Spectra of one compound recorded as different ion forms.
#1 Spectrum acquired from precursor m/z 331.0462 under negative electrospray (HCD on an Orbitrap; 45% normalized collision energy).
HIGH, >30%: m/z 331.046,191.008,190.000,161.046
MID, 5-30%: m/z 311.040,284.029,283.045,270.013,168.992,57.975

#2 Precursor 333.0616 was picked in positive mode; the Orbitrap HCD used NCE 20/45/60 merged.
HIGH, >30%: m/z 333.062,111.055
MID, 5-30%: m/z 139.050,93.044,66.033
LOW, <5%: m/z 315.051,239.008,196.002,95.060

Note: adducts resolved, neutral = 332.0535 from 331.0462 as [M-H]-, 332.0543 from 333.0616 as [M+H]+.
Formula	C15H10F2N4OS
Fragments	from the [M-H]- precursor, 311.040 C15H8FN4OS-, 284.029 C14H7FN3OS-, 191.008 C9H4FN2S-, 190.000 C9H3FN2S-
Smiles	Cc1cncc(C(=O)Nc2nc(-c3ccc(F)cc3F)cs2)n1
